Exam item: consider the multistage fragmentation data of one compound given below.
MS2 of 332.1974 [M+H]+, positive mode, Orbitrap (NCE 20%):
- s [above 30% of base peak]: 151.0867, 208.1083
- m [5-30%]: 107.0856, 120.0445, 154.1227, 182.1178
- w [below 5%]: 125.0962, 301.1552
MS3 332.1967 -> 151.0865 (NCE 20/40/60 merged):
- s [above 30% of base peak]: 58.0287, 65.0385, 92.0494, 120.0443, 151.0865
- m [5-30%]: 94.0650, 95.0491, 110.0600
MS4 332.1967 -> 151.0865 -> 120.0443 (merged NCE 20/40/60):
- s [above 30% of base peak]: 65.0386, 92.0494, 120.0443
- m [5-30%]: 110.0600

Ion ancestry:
C18H26N3O3+ -(C10H15NO2)-> C8H11N2O+ -(CH5N)-> C7H6NO+
Formula	C18H25N3O3
Smiles	CNC(=O)c1ccc(NC(=O)CNC(=O)CCC2CCCC2)cc1
